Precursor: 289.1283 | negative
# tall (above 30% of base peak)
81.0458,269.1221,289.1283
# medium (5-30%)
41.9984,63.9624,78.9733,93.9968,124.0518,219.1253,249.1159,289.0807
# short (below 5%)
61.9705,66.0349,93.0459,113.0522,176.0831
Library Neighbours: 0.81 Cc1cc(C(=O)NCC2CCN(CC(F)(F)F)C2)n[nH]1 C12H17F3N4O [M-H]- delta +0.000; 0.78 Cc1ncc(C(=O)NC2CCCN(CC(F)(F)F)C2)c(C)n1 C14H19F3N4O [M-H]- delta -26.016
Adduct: [M-H]-
Candidate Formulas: C12H17F3N4O (+0.5 ppm), C14H21ClF2N2 (-1.9 ppm), C10H22N6S2 (+2.9 ppm), C9H18F4N4O2 (-3.5 ppm); 9 CHNOPSFCl formulas within 5 ppm
Formula: C12H17F3N4O
Fragments: 269.1221 C12H15F2N4O-; 219.1253 C11H15N4O-; 81.0458 C4H5N2-
Smiles: N1(CC(F)(F)F)CCC(NC(=O)c2cnc(C)[nH]2)CC1
Instrument: Orbitrap ID-X, MSn scans merged into one pseudo-MS2
Collision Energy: stepped or merged NCE 20/40/45/60
